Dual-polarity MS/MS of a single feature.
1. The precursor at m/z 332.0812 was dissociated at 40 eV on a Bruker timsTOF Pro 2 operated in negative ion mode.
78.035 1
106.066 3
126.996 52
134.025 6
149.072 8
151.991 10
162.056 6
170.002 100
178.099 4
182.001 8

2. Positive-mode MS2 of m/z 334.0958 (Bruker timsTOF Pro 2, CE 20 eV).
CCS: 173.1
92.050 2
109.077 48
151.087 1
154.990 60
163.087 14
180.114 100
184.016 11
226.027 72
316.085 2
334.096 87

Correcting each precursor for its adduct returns 333.0885 from 332.0812 as [M-H]-; 333.0885 from 334.0958 as [M+H]+.
1. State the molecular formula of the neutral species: C16H16ClN3O3
2. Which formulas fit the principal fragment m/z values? from the [M-H]- precursor, 182.001 C8H5ClNO2-, 170.002 C7H5ClNO2-, 151.991 C7H3ClNO-, 149.072 C8H9N2O-, 126.996 C6H4ClO-
3. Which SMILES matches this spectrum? O=C(CCNC(=O)c1ccc(O)c(Cl)c1)NCc1cccnc1
